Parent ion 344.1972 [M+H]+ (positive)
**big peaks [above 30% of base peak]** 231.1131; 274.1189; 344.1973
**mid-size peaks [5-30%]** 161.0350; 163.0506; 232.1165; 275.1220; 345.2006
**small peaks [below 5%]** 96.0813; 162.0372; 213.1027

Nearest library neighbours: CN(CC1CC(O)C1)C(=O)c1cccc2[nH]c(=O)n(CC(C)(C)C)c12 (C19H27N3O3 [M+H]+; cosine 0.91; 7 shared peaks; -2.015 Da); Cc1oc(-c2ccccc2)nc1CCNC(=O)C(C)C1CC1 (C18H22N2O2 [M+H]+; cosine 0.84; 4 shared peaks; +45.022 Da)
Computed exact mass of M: 343.1896
Elemental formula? C19H25N3O3
Exercise: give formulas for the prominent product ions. 274.1189 C14H16N3O3+; 231.1131 C13H15N2O2+; 163.0506 C8H7N2O2+; 161.0350 C8H5N2O2+
Predicted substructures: amide, benzene ring, pyrrolidine, imidazole
Q: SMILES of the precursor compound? CC(C)(C)Cn1c(=O)[nH]c2cccc(C(=O)N3CCC4(COC4)C3)c21
Instrument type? Bruker timsTOF Pro 2
Which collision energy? 20 eV
Collision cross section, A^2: 182.9
